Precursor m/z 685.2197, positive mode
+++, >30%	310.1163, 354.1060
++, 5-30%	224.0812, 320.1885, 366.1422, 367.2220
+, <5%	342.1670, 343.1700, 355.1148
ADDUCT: [2M+Na]+
NEUTRAL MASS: 331.1168
FORMULA: C16H17N3O5
RDBE: 10
GROUPS: carboxylic acid; amide; methoxy; benzene ring
SMILES: COC(C)(C(=O)O)C(=O)Nc1cccc(-c2noc(C3CC3)n2)c1
INSTRUMENT: Bruker timsTOF Pro 2
COLLISION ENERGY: 20/40/60 eV combined
CCS: 262.6
